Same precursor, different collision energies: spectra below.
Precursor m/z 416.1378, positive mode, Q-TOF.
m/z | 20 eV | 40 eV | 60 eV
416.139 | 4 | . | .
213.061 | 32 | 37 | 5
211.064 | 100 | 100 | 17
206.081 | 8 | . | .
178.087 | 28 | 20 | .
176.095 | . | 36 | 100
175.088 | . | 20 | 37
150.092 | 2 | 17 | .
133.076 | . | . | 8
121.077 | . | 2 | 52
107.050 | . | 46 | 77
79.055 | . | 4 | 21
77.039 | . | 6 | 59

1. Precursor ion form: [M+H]+
2. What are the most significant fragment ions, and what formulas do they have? 211.064 C10H12ClN2O+, 178.087 C10H12NO2+, 150.092 C9H12NO+, 107.050 C7H7O+, 79.055 C6H7+, 77.039 C6H5+
3. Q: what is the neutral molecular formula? C21H22ClN3O4
4. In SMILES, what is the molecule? CC(NC(=O)COc1ccccc1)C(=O)Nc1ccc(N2CCCC2=O)c(Cl)c1
